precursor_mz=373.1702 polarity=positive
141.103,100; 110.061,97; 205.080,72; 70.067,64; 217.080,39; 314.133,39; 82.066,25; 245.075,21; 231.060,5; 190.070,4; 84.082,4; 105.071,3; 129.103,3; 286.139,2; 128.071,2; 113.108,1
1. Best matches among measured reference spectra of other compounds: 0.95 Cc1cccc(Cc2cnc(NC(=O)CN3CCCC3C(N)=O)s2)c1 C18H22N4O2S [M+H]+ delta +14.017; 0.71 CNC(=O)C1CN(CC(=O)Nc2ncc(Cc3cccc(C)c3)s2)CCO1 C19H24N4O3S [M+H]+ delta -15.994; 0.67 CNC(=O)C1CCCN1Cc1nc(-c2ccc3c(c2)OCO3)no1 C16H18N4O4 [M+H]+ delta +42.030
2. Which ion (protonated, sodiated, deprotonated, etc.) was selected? [M+H]+
3. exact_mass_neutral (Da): 372.1620
4. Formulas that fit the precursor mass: C16H31ClFO4P (-0.9 ppm), C19H24N4O2S (+2.5 ppm), C18H26ClF5 (-3.8 ppm), C16H26Cl2N6 (+8.9 ppm); 82 CHNOPSFCl formulas within 10 ppm
5. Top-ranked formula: C19H24N4O2S
6. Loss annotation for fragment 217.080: C7H12N2O2
7. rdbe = 10
8. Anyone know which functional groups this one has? amide, tertiary amine, benzene ring, pyrrolidine, thiazole
9. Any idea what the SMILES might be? CNC(=O)C1CCCN1CC(=O)Nc1ncc(Cc2cccc(C)c2)s1
10. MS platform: Bruker timsTOF Pro 2
11. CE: 40 eV
12. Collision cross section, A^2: 194.9
